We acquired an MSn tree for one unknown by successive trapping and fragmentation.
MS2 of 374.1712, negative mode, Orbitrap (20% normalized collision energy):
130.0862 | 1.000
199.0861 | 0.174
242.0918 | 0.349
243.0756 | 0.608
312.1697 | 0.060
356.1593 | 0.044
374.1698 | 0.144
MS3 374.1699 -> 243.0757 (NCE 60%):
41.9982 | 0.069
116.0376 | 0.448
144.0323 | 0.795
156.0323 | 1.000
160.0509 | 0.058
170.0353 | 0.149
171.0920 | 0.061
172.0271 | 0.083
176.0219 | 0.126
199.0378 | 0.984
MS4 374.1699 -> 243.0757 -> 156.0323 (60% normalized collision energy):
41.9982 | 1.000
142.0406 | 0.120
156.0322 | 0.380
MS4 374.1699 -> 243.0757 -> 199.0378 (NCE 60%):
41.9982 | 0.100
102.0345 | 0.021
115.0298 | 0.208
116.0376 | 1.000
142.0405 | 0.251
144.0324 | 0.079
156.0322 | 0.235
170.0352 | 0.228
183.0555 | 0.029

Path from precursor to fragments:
C19H24N3O5- -(C6H13NO2)-> C13H11N2O3- -(C4H7O2)-> C9H4N2O-
{"adduct": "[M-H]-", "formula": "C19H25N3O5", "name": "EiM07-17671", "smiles": "CCC(C)C(NC(=O)C(C(C)C)n1c(=O)[nH]c2ccccc2c1=O)C(=O)O"}
